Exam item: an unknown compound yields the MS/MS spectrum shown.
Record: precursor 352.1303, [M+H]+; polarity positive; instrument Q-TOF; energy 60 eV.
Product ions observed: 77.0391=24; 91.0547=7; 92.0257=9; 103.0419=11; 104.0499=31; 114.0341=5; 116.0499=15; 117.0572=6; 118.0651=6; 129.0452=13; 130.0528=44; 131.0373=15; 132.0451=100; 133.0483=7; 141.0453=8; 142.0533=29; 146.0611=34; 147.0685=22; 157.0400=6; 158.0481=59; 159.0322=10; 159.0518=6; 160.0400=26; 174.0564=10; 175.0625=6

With [M+H]+ as the ion type, we get M = 352.1303 - 1.0073 = 351.1230.
77 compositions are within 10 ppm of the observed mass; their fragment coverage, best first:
C16H18FN3O5 -0.1 ppm, 95%
C12H17N9O2S +1.2 ppm, 95%
C19H17N3O4 +3.2 ppm, 95%
C17H14FN7O -3.9 ppm, 88%
Fragment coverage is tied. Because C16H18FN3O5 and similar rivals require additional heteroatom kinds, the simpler C19H17N3O4 is chosen (+3.2 ppm; RDBE 13).
What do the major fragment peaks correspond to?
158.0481 C9H6N2O+, loss of C10H12NO3
142.0533 C9H6N2+, loss of C10H12NO4
132.0451 C8H6NO+, loss of C11H12N2O3
104.0499 C7H6N+, loss of C12H12N2O4
77.0391 C6H5+, loss of C13H13N3O4; phenyl
These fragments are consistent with N-(2-methoxyphenyl)-1-(4-methoxyphenyl)-4-oxo-1,4-dihydropyridazine-3-carboxamide, C19H17N3O4 (COc1ccc(-n2ccc(=O)c(C(=O)Nc3ccccc3OC)n2)cc1).
